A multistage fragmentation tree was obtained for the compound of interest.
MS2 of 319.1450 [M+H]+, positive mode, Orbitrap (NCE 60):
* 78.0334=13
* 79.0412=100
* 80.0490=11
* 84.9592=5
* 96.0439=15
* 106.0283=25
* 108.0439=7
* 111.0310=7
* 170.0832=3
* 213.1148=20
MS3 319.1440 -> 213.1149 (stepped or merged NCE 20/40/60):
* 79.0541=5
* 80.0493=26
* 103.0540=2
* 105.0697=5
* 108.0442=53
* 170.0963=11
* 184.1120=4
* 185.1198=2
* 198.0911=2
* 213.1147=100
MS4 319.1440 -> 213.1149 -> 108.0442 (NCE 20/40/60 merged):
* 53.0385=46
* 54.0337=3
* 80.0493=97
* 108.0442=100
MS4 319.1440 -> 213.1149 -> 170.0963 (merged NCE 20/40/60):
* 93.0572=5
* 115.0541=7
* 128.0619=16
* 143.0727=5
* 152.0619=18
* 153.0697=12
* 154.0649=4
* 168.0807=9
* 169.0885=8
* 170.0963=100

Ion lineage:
C20H19N2O2+ -(C6H4NO)-> C14H15NO+ -(C8H9)-> C6H6NO+
C20H19N2O2+ -(C6H4NO)-> C14H15NO+ -(C2H3O)-> C12H12N+
Formula: C20H18N2O2
Smiles: Cc1ccc(Oc2ccc(NC(=O)c3ccncc3)cc2)cc1C
Name: N-[4-(3,4-dimethylphenoxy)phenyl]isonicotinamide
